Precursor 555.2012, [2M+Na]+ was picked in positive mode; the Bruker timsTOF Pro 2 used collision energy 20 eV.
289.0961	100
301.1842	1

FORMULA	C13H15FN2O3
PRECURSOR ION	C26H30F2N4NaO6+
RDBE	7
